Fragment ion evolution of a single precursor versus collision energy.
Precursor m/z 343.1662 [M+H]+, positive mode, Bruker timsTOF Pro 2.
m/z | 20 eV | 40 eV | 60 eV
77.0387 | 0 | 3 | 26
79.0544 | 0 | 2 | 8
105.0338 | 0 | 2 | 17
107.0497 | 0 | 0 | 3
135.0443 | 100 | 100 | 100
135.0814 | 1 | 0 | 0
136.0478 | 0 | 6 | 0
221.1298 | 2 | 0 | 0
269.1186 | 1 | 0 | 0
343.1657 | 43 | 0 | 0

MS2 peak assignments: 135.0443 C8H7O2+; 105.0338 C7H5O+; 77.0387 C6H5+
Which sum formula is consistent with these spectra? C19H22N2O4
Canonical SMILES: CCOc1cccc(CNC(=O)N(C)Cc2ccc3c(c2)OCO3)c1
